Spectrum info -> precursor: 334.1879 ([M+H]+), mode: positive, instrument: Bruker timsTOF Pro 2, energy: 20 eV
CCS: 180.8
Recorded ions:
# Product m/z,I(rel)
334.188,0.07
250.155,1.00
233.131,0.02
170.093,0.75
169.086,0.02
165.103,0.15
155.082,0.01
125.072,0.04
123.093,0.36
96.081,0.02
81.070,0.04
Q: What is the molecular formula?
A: C16H23N5O3
Q: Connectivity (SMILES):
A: Cn1c(=O)cc(CNC2(c3noc(C)n3)CCCCC2)n(C)c1=O
